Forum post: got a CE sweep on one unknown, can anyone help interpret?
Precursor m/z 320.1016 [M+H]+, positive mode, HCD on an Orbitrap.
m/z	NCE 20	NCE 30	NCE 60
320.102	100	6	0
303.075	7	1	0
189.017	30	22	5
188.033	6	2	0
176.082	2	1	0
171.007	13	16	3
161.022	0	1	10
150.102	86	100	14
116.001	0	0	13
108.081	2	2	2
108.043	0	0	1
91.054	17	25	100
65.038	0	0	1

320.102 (C13H15ClN7O+) rules the low-energy spectrum, and 91.054 (C7H7+) rules the high-energy one.
{"fragments": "171.007 C5H4ClN4O+; 150.102 C8H12N3+; 91.054 C7H7+", "formula": "C13H14ClN7O", "class": "Pyrazines", "name": "Benzamil", "smiles": "C(N)(=NCc1ccccc1)NC(=O)c1nc(Cl)c(N)nc1N"}
